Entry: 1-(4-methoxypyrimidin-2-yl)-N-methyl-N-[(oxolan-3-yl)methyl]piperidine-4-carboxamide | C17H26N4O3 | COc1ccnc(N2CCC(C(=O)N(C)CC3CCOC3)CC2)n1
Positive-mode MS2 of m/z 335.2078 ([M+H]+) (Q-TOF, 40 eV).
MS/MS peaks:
+++, over 30%: m/z 138.0667, 192.1136, 220.1087
++, 5 to 30%: m/z 109.0401, 164.0826, 190.0980, 202.0981
+, up to 5%: m/z 116.1076, 176.0827, 191.1052, 335.2089
